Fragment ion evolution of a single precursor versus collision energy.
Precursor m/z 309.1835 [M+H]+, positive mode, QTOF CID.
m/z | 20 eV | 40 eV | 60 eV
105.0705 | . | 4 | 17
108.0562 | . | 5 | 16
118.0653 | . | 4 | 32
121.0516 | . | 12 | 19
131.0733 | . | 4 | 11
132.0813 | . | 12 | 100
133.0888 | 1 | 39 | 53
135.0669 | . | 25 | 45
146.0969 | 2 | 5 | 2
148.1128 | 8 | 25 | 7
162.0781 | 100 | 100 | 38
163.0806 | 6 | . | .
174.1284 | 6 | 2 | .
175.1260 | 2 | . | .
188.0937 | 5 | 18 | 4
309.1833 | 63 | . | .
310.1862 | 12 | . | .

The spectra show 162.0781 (C7H8N5+) as the strongest signal at low energy, with 132.0813 (C9H10N+) taking its place at high energy.
For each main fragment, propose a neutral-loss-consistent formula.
188.0937 C9H10N5+; 162.0781 C7H8N5+; 148.1128 C10H14N+; 133.0888 C9H11N+; 132.0813 C9H10N+; 131.0733 C9H9N+; 121.0516 C5H5N4+; 118.0653 C8H8N+
Based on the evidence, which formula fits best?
C17H20N6
Candidate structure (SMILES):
Cc1cccc(N2CCN(c3nccn4cnnc34)CC2)c1C
Name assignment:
1-(2,3-dimethylphenyl)-4-{[1,2,4]triazolo[4,3-a]pyrazin-8-yl}piperazine
